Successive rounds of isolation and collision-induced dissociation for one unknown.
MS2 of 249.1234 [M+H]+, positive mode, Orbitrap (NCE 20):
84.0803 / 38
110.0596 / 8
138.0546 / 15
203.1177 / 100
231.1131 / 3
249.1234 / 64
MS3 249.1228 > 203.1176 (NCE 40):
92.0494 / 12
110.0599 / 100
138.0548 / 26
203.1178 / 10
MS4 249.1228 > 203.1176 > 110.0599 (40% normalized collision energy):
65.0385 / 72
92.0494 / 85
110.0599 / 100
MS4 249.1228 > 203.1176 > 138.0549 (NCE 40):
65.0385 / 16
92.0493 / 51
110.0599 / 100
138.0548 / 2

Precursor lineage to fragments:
C13H17N2O3+ -(CH2O2)-> C12H15N2O+ -(C6H7N)-> C6H8NO+
Q: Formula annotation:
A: C13H16N2O3
Q: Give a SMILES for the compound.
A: c1ccc(C)nc1C(=O)N1CCCCC1C(=O)O
